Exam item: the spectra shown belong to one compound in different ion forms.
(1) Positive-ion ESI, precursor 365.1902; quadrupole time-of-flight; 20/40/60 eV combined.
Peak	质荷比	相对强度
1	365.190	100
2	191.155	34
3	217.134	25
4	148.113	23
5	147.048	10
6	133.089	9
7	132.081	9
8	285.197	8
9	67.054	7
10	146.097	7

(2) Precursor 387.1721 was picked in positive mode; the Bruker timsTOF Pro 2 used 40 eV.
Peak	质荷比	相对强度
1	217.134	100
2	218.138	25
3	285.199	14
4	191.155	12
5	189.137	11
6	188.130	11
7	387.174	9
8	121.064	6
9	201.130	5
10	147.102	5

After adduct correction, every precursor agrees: 364.1829 from 365.1902 as [M+H]+, 364.1829 from 387.1721 as [M+Na]+.
Question: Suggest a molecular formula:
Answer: C19H28N2O3S
Question: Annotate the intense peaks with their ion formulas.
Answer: from the [M+Na]+ precursor, 285.199 C18H25N2O+, 217.134 C13H17N2O+, 191.155 C12H19N2+, 121.064 C6H10NaO+
Question: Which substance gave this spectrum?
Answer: 1-[4-(2,5-dimethylphenyl)piperazin-1-yl]-2-[1-(methanesulfonylmethyl)cyclopropyl]ethan-1-one
Question: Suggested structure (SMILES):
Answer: Cc1ccc(C)cc1N1CCN(C(=O)CC2(CS(C)(=O)=O)CC2)CC1
